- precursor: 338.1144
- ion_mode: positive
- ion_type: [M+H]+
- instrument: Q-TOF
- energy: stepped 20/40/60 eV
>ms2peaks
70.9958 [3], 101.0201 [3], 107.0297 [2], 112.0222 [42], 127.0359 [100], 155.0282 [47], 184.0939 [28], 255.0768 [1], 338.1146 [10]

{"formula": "C16H17F2N3OS", "smiles": "Cc1nc(CNC(=O)N(Cc2ccc(F)cc2F)C2CC2)cs1"}
